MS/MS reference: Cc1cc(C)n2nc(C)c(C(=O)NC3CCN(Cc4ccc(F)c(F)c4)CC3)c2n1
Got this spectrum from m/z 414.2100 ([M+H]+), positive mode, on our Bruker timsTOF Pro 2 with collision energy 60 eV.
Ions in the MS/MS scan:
# Mass,rel_int
107.0609,4.2
127.0360,14.3
133.0766,12.4
134.0754,2.6
160.0873,10.7
187.0988,2.2
188.0825,100.0
CCS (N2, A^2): 199.9
